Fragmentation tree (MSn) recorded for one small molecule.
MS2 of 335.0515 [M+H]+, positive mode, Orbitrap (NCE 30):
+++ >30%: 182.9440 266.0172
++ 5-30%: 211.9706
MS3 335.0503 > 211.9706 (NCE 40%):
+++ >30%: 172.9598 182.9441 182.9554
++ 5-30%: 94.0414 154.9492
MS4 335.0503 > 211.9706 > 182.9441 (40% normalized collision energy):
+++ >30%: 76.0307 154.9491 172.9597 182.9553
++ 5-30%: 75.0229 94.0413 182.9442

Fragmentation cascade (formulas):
C14H16BrN4O+ -(C6H9N3)-> C8H7BrNO+ -(CH3N)-> C7H4BrO+
Formula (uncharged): C14H15BrN4O. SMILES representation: O=C(c1cccc(Br)c1)N1CCC(n2ccnn2)CC1.
